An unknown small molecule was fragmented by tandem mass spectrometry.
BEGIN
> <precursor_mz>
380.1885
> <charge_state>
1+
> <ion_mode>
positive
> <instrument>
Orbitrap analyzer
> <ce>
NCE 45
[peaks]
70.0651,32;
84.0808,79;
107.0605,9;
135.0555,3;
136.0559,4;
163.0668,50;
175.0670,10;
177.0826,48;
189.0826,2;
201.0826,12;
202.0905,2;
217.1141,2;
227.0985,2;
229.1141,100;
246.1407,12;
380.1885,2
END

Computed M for [M+H]+: 380.1885 - 1.0073 = 379.1812
Mass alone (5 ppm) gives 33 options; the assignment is C21H22FN5O, error +1.0 ppm, RDBE 13.
Here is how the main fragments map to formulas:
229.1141 C14H14FN2+, loss of C7H9N3O
177.0826 C10H10FN2+, loss of C11H13N3O
163.0668 C9H8FN2+, loss of C12H15N3O
84.0808 C5H10N+, loss of C16H13FN4O; tetrahydropyridinium (piperidine type)
70.0651 C4H8N+, loss of C17H15FN4O
Portions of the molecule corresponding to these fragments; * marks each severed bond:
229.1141 *CCCCC(*)c1ncc(-c2cccc(F)c2)[nH]1
177.0826 *C(*)c1ncc(-c2cccc(F)c2)[nH]1
163.0668 *c1ncc(-c2cccc(F)c2)[nH]1
84.0808 *C1CCCCN1*
The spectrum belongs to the C21H22FN5O compound O=C(CCc1cncnc1)N1CCCCC1c1ncc(-c2cccc(F)c2)[nH]1.
